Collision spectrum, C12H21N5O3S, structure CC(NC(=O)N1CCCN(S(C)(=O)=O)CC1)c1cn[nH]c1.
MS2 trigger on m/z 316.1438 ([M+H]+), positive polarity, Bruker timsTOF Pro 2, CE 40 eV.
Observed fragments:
big peaks, above 30% of base peak:
95.0609 [C5H7N2+] 101.1077 [C5H13N2+] 126.0793 179.0853 [C6H15N2O2S+] 205.0645 [C7H13N2O3S+]
mid-size peaks, 5-30%:
70.0658 [C4H8N+] 99.0559 [C4H7N2O+] 99.0920 [C5H11N2+] 127.0868 [C6H11N2O+] 136.0430 [C4H10NO2S+] 177.0333 [C5H9N2O3S+]
small peaks, below 5%:
141.0662
Collision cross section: 165.3
